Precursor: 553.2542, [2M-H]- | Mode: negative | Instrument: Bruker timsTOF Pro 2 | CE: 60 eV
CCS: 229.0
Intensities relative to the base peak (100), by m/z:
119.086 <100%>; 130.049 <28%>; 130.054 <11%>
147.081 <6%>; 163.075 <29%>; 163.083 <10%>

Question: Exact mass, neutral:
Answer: 277.1314
Question: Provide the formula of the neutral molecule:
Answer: C15H19NO4
Question: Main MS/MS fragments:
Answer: 147.081 C10H11O-; 130.049 C5H8NO3-; 119.086 C9H11-
Question: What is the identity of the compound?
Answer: 4-(2-phenylbutanoyl)morpholine-3-carboxylic acid
Question: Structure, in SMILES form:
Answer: CCC(C(=O)N1CCOCC1C(=O)O)c1ccccc1
